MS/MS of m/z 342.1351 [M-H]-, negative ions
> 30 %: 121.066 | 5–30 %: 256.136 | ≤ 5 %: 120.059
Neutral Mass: 343.1420
Candidate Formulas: C12H27ClN3O4P (-1.1 ppm), C19H21NO5 (+1.2 ppm), C18H22N3O2P (-7.5 ppm); 54 CHNOPSFCl formulas within 10 ppm
Formula: C19H21NO5
Name: 5-[4-(2,6-dimethylphenoxy)piperidine-1-carbonyl]furan-2-carboxylic acid
Smiles: Cc1cccc(C)c1OC1CCN(C(=O)c2ccc(C(=O)O)o2)CC1
Instrument: Bruker timsTOF Pro 2
Collision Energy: 40 eV
Ccs: 192.2
